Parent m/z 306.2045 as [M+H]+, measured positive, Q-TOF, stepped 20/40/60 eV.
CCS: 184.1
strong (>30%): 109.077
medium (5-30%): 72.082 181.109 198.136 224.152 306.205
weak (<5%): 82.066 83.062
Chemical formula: C14H23N7O. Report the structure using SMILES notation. CC(NC(=O)Nc1cnn(CCN(C)C)c1)c1cnn(C)c1.
